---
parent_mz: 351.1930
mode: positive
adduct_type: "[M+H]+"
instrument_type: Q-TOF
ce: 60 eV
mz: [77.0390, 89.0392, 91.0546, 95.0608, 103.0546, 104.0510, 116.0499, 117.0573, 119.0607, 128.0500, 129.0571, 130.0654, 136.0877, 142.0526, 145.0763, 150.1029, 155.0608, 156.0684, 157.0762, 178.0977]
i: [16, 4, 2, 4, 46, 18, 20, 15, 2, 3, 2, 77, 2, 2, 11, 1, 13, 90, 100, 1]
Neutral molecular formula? C19H22N6O
Which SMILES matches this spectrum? Cn1nccc1C1NC(=O)CCC1NCc1nccn1-c1ccccc1
